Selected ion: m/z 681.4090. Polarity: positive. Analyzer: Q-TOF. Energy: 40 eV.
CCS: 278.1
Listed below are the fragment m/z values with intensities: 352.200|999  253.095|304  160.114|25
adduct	[2M+Na]+
formula	C19H27N3O2
smiles	c1(C2CCN(CC(=O)NC(=O)NC3CCCCC3)C2)ccccc1
